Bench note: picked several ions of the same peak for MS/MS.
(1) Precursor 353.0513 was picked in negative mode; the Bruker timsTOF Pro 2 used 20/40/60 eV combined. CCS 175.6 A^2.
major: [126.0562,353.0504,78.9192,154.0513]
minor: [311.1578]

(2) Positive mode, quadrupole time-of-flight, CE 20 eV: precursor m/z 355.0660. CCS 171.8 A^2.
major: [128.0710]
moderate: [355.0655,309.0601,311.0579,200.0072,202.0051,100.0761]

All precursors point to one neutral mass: 354.0586 from 353.0513 as [M-H]-; 354.0587 from 355.0660 as [M+H]+.
formula: C15H19BrN2O3
fragments: from the [M-H]- precursor, 154.0513 C7H8NO3-, 126.0562 C6H8NO2-, 78.9192 Br-
smiles: Brc1ccccc1CN(C)C(=O)CN1CCCC1C(=O)O
name: (2R)-1-({[(2-bromophenyl)methyl](methyl)carbamoyl}methyl)pyrrolidine-2-carboxylic acid
